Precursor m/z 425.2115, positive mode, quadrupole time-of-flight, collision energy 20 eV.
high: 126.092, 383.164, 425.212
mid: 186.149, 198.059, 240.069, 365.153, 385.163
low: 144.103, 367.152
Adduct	[M+H]+
Neutral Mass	424.2032
Precursor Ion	C21H33N2O5S+
Fragments	383.164 C18H27N2O5S+; 365.153 C18H25N2O4S+; 126.092 C7H12NO+
Neutral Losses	C3H6 (propene) to 383.164
Formula	C21H32N2O5S
Rdbe	7
Groups	ester, amide, sulfonamide, benzene ring, piperidine
Smiles	Cc1ccc(C)c(S(=O)(=O)NCCC(=O)N2CCCC(CC(=O)OC(C)C)C2)c1
